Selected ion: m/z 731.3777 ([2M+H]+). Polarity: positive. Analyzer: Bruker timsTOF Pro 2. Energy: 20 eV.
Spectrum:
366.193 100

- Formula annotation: C20H23N5O2
- Main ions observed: 366.193 C20H24N5O2+
